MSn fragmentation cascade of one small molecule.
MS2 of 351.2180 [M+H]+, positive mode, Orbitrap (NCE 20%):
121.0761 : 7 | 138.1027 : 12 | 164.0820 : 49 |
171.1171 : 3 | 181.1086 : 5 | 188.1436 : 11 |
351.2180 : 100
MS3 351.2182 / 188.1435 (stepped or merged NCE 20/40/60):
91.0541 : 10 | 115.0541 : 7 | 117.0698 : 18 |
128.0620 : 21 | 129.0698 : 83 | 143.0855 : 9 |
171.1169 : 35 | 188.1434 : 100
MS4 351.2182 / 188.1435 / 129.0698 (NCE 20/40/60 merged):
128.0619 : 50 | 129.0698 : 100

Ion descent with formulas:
C21H27N4O+, minus C8H9N3O gives C13H18N+, minus C3H9N gives C10H9+
FORMULA	C21H26N4O
SMILES	O=C(NC1CCc2nc[nH]c2C1)NC1C2CCC1Cc1ccccc1C2
NAME	1-(4,5,6,7-tetrahydro-1H-1,3-benzodiazol-5-yl)-3-{tricyclo[8.2.1.0,3,8]trideca-3,5,7-trien-13-yl}urea
